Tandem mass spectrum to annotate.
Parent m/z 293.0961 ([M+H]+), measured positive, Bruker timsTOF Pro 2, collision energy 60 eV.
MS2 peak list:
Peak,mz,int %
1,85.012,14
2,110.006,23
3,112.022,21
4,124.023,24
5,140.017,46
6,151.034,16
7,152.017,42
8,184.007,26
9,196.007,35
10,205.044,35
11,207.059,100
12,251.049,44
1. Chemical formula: C14H16N2O3S
2. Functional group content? ester, thiophene, pyrimidine
3. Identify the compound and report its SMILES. O=C(OC(C)C)c1sc2nc3n(c(=O)c2c1C)CCC3
